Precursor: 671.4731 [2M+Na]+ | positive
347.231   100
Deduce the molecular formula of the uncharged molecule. C18H32N2O3. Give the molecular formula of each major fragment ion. 347.231 C18H32N2NaO3+. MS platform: Bruker timsTOF Pro 2. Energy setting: 20 eV. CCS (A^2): 267.3.
